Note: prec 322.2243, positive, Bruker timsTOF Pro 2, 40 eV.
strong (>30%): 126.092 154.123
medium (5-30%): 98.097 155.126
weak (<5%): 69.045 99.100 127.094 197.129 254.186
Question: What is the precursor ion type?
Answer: [M+H]+
Question: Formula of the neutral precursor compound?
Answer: C16H27N5O2
Question: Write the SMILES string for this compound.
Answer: CC(Cn1ccnc1)NC(=O)NCCCN1CCCCCC1=O
